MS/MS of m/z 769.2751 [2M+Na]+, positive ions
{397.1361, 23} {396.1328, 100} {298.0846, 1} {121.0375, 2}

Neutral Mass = 373.1426
Formula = C22H19N3O3
Fragments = 396.1328 C22H19N3NaO3+
Smiles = Cc1cc(NC(=O)CCc2nc(-c3ccccc3)c(-c3ccccc3)o2)no1
Instrument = Bruker timsTOF Pro 2
Collision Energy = 60 eV
Ccs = 285.3
